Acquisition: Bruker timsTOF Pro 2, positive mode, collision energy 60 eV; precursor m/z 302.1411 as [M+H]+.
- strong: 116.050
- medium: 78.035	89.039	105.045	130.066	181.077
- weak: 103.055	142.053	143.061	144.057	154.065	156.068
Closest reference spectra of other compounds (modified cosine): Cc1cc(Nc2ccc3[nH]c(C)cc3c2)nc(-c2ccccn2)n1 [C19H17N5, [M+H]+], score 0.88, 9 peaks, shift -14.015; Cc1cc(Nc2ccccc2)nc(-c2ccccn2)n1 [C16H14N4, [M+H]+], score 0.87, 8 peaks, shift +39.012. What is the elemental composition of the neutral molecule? C18H15N5. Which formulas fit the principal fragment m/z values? 116.050 C8H6N+; 78.035 C5H4N+. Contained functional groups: aniline nitrogen; benzene ring; pyridine; indole; pyrimidine. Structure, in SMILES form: Cc1cc(Nc2ccc3[nH]ccc3c2)nc(-c2ccccn2)n1.
